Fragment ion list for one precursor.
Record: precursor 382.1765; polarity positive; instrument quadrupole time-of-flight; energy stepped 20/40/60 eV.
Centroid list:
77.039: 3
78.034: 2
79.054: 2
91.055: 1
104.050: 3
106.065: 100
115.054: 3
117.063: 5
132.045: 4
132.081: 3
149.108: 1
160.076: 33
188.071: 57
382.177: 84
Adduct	[M+H]+
Formula	C21H23N3O4
Smiles	CC(OC(=O)c1cccc(N2CCCC2=O)c1)C(=O)NCCc1ccncc1
